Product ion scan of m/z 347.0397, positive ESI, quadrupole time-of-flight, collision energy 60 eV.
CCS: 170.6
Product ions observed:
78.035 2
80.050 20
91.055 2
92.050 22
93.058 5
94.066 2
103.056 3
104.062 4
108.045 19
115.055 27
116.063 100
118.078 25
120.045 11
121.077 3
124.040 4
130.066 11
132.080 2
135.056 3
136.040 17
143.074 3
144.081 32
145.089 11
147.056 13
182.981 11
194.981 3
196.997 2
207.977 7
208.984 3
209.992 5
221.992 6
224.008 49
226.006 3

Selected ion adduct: [M+H]+
Give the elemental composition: C16H15BrN2O2
Give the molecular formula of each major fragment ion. 224.008 C10H11BrN+, 144.081 C10H10N+, 118.078 C9H10+, 116.063 C9H8+, 115.055 C9H7+
Inferred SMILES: O=C(O)c1cccnc1CN1CCc2c(Br)cccc2C1
